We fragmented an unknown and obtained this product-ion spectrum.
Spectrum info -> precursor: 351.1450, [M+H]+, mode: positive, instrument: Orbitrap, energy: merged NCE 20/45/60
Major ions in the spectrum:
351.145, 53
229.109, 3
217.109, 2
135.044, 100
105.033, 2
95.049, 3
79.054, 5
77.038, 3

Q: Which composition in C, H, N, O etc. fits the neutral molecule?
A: C19H18N4O3
Q: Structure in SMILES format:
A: N(Cc1ccc2c(c1)OCO2)c1cc(-c2cccc(OC)c2)nc(N)n1
